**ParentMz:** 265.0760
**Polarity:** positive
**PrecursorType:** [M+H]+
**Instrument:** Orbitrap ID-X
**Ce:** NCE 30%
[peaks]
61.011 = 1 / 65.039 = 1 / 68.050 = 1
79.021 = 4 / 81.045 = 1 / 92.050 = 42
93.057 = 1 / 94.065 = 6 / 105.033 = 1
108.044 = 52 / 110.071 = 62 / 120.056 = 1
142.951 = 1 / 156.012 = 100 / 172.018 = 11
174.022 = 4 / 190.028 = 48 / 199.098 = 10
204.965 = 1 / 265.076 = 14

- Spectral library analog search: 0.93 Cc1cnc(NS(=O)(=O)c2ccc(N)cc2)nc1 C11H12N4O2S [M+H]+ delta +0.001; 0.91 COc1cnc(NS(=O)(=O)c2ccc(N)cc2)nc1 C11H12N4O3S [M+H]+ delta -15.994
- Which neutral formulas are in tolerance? C7H15ClF2N2O4 (-0.4 ppm), C12H18Cl2O2 (+1.3 ppm), C11H12N4O2S (+2.4 ppm); 17 CHNOPSFCl formulas within 5 ppm
- Which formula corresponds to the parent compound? C11H12N4O2S
- RDBE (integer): 8
- What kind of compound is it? Benzenoids > Benzene and substituted derivatives > Benzenesulfonamides
- Structural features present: aniline nitrogen; sulfonamide; benzene ring; pyrimidine
- Annotated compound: sulfamerazine
- Output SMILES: Cc1ccnc(NS(=O)(=O)c2ccc(N)cc2)n1
